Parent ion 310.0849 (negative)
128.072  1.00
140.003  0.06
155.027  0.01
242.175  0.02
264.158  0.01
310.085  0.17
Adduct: [M-H]-
Neutral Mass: 311.0924
Formula: C15H18ClNO4
Precursor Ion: C15H17ClNO4-
Fragments: 140.003 C7H5ClO-; 128.072 C6H10NO2-
Groups: carboxylic acid, amide, methoxy, benzene ring, pyrrolidine, aryl chloride
Smiles: C(=O)(Cc1cc(Cl)ccc1OC)N1CCC(C)(C(=O)O)C1
Name: 1-[2-(5-chloro-2-methoxyphenyl)acetyl]-3-methylpyrrolidine-3-carboxylic acid
Instrument: Bruker timsTOF Pro 2
Collision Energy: 20/40/60 eV combined
Ccs: 183.7
